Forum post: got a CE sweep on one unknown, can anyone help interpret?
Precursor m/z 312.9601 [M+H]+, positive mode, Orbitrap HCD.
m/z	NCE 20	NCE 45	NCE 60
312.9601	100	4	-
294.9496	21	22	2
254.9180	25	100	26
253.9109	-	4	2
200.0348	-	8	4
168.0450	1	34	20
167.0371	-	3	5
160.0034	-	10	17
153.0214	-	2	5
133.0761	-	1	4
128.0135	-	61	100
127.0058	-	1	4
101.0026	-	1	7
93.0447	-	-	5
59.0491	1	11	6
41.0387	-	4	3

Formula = C8H10ClIN2O
Smiles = c1c(NC(C)CO)ncc(Cl)c1I
